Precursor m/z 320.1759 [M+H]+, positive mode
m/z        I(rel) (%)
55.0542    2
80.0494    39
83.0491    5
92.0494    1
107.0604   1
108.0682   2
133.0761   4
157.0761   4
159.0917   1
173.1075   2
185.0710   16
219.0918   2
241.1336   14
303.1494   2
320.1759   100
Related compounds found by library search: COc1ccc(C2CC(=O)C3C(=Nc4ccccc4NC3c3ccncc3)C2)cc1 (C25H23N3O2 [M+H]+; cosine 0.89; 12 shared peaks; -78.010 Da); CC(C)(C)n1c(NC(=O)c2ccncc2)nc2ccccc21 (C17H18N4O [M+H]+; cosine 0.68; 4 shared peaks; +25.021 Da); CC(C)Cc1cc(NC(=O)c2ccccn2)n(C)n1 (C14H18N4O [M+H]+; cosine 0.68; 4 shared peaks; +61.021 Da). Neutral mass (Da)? 319.1685. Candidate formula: C20H21N3O. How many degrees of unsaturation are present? 12. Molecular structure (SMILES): CC1(C)CC(=O)C2=C(C1)Nc1ccccc1NC2c1ccccn1. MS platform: Orbitrap ID-X. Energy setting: merged NCE 15/20/60.
